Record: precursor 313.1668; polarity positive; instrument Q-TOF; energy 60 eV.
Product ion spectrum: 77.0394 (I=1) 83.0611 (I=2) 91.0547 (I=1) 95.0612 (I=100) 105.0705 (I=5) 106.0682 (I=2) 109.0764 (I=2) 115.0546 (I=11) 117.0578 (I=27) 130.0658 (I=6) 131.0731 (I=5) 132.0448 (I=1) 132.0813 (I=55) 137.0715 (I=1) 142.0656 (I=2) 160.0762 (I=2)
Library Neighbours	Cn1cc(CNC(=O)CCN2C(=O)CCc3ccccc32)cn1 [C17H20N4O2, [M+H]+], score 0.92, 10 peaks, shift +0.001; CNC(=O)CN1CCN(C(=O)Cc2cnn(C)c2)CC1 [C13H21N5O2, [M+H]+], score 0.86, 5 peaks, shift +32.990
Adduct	[M+H]+
Neutral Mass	312.1586
Formula	C17H20N4O2
Precursor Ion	C17H21N4O2+
Groups	amide, benzene ring, pyrazole
Smiles	Cn1cc(CCC(=O)N2CC(C(N)=O)Cc3ccccc32)cn1
